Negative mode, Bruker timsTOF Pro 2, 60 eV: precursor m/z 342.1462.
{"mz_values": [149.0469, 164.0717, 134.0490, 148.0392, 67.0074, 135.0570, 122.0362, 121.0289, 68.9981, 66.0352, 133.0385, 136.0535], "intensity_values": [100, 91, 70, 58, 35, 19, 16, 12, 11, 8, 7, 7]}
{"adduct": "[M-H]-", "fragments": "164.0717 C9H10NO2-, 148.0392 C8H6NO2-, 136.0535 C6H6N3O-, 135.0570 C7H7N2O-, 134.0490 C7H6N2O-, 122.0362 C5H4N3O-, 121.0289 C7H5O2-", "formula": "C18H21N3O4", "groups": "amide, methoxy, benzene ring, pyrimidine", "smiles": "COc1cc(CN(C)C(=O)c2cc(=O)[nH]c(C3CC3)n2)cc(OC)c1"}
